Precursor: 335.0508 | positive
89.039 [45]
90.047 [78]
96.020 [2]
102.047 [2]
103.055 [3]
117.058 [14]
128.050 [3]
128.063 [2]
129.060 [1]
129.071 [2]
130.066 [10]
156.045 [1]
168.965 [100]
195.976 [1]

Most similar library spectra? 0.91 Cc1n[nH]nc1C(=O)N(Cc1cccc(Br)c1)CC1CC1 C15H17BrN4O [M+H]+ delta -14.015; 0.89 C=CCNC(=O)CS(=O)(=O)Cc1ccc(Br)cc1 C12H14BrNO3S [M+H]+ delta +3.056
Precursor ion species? [M+H]+
Empirical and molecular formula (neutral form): C14H15BrN4O
Substructure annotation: amide; benzene ring; aryl bromide
SMILES: C(C1CC1)N(Cc1cccc(Br)c1)C(=O)c1c[nH]nn1
Which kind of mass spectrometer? Bruker timsTOF Pro 2
Collision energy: 60 eV
Collision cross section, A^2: 169.9
